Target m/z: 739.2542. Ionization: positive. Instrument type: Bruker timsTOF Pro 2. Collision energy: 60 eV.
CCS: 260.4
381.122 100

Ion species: [2M+Na]+
Computed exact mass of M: 358.1317
State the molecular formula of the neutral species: C22H18N2O3
Write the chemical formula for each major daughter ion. 381.122 C22H18N2NaO3+
